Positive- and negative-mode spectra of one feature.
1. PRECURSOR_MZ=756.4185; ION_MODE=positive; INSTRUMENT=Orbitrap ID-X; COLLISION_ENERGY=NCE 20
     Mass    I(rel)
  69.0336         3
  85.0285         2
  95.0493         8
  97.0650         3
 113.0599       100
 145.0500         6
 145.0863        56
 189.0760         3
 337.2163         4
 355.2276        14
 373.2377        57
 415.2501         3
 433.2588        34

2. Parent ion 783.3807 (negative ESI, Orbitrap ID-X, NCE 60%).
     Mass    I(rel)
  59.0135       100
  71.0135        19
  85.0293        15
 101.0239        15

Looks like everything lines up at 738.3847 from 756.4185 as [M+NH4]+; 738.3825 from 783.3807 as [M+HCOO]- neutral.
{"formula": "C38H58O14", "fragments": "from the [M+HCOO]- precursor, 101.0239 C4H5O3-; 85.0293 C4H5O2-; 71.0135 C3H3O2-; 59.0135 C2H3O2-", "class": "Steroids and steroid derivatives / Steroid lactones", "np_class": "Terpenoids; Steroids; Cardenolides", "smiles": "COC1CC(OC2CCC3(C)C(CCC4C3CCC3(C)C(C5=CC(=O)OC5)C(OC(C)=O)CC43O)C2)OC(C)C1OC1OC(CO)C(O)C(O)C1O", "name": "Urechitoxin"}
